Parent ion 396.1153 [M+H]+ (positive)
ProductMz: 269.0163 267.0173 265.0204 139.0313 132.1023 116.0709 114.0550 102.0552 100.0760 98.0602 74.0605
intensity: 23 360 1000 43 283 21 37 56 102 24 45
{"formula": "C18H22ClN3O3S", "smiles": "COCC1CN(C(=O)Nc2ncc(Cc3ccc(C)c(Cl)c3)s2)CCO1", "instrument": "Bruker timsTOF Pro 2", "collision_energy": "40 eV", "ccs": "195.6"}
